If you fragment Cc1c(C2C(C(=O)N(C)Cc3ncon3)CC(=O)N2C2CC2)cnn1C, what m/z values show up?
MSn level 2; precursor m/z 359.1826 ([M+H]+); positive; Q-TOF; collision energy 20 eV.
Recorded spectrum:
150.055,0.24 = C8H8NO2+
164.118,0.07 = C9H14N3+
218.129,0.08 = C12H16N3O+
246.124,1.00 = C13H16N3O2+
263.115,0.20 = C12H15N4O3+
302.125,0.04 = C14H16N5O3+
